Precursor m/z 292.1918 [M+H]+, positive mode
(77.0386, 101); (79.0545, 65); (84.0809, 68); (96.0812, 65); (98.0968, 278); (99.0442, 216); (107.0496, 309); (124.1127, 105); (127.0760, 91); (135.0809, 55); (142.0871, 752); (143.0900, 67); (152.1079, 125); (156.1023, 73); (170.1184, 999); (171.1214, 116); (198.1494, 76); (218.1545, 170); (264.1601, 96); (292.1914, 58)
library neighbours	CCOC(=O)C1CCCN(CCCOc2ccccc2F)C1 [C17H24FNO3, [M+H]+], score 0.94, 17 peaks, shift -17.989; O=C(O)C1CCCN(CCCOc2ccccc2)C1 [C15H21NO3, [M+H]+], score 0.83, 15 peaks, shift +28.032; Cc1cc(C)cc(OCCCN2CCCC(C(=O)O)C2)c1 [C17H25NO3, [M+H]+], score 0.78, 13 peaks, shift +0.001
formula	C17H25NO3
rdbe	6
name	ethyl 1-(3-phenoxypropyl)piperidine-3-carboxylate
smiles	CCOC(=O)C1CCCN(CCCOc2ccccc2)C1
instrument	Bruker timsTOF Pro 2
collision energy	40 eV
ccs	172.2
